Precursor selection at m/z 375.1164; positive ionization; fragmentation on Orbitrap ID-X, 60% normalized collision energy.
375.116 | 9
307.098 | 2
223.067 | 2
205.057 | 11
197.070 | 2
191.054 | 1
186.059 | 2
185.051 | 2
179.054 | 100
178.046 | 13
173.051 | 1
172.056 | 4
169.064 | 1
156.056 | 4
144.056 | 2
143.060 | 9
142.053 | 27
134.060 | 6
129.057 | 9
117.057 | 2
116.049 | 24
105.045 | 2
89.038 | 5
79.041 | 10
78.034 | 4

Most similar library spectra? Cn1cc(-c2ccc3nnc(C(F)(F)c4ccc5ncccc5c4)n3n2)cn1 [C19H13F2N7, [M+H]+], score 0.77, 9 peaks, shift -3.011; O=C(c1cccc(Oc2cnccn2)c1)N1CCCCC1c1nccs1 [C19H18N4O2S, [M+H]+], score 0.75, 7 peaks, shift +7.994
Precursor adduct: [M+H]+
Chemical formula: C20H12F2N6
Which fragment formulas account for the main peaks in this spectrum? 179.054 C10H7F2N+, 178.046 C10H6F2N+, 78.034 C5H4N+
Substructures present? benzene ring; pyridine
Elucidated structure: FC(F)(c1ccc2ncccc2c1)c1nnc2ccc(-c3ccncc3)nn12
